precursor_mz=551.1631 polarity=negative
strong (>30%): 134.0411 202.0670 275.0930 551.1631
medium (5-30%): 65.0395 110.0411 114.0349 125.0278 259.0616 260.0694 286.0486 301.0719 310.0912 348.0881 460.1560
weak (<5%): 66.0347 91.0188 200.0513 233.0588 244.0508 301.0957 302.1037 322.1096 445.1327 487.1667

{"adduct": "[M-H]-", "neutral_mass": "552.1721", "candidate_formulas": "C17H33ClF4N2O11 (-0.9 ppm), C34H30FO2PS (+2.8 ppm), C30H22F2N6O3 (-3.2 ppm), C14H28Cl2F6N10O2 (+4.7 ppm); 314 CHNOPSFCl formulas within 5 ppm", "formula": "C30H22F2N6O3", "class": "Benzenoids > Benzene and substituted derivatives > Anilides", "smiles": "Cc1ccc(C(=O)Nc2ccc(Oc3cc4cnn(C)c4cc3-c3cn[nH]c3)c(F)c2)c(=O)n1-c1ccc(F)cc1", "name": "Merestinib", "instrument": "Orbitrap ID-X, MSn scans merged into one pseudo-MS2", "collision_energy": "stepped or merged NCE 20/40/45/60"}
